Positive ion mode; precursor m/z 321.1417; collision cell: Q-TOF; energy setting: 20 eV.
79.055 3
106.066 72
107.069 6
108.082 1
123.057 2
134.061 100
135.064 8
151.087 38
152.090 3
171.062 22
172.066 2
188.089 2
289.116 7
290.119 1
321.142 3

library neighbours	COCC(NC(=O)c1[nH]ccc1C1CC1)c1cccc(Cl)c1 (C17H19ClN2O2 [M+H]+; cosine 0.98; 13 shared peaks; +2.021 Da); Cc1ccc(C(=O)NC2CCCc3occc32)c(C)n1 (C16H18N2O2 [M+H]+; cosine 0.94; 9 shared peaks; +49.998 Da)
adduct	[M+H]+
neutral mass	320.1336
formula	C17H18F2N2O2
smiles	COCC(NC(=O)c1[nH]ccc1C1CC1)c1ccc(F)c(F)c1
